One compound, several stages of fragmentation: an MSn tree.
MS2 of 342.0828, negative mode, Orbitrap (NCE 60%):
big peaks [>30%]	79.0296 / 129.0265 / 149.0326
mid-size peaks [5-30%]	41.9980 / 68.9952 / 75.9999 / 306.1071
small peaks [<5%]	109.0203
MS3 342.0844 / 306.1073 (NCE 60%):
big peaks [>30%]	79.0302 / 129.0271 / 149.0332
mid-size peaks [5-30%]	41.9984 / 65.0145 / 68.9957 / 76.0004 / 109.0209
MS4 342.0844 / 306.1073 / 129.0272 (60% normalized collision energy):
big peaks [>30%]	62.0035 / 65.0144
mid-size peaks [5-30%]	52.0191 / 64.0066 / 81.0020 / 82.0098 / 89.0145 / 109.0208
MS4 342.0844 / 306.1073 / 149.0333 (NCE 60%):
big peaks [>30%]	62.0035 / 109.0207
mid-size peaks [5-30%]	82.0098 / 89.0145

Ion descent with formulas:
C12H16ClF3N3O3-, minus ClH gives C12H15F3N3O3-, minus C7H12FNO3 gives C5H3F2N2-
C12H16ClF3N3O3-, minus ClH gives C12H15F3N3O3-, minus C7H11NO3 gives C5H4F3N2-
1. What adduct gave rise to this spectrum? [M+Cl]-
2. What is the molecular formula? C12H16F3N3O3
3. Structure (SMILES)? Cc1c(C(=O)NC2(CCO)CCOC2)n[nH]c1C(F)(F)F
